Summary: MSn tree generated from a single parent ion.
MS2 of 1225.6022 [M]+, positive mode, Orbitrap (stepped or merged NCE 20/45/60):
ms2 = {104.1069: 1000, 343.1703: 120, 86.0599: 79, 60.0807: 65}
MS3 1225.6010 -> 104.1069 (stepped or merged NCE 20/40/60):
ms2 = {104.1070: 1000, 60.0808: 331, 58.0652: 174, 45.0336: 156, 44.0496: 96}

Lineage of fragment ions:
C63H85N8O17+ -(C58H71N7O16)-> C5H14NO+
{"formula": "C63H85N8O17+", "smiles": "CCCCCOc1ccc(-c2ccc(-c3ccc(C(=O)NC4CC(O)C(OCC[N+](C)(C)C)NC(=O)C5C(O)C(C)CN5C(=O)C(C(C)O)NC(=O)C(C(O)C(O)c5ccc(O)cc5)NC(=O)C5CC(O)CN5C(=O)C(C(C)O)NC4=O)cc3)cc2)cc1", "name": "Rezafungin"}
